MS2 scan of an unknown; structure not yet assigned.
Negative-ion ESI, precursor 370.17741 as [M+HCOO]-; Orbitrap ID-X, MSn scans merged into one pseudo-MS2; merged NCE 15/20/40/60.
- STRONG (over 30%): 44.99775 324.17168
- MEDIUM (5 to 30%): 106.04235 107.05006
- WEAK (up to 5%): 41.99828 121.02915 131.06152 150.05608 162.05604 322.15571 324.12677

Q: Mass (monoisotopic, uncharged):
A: 325.1790
Q: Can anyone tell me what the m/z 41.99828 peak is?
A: CNO-
Q: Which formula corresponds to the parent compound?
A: C19H23N3O2
Q: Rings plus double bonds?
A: 10
Q: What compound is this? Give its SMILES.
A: Cc1ccc(O)cc1C(=O)N1CCCC2c3ncn(C)c3CCC21
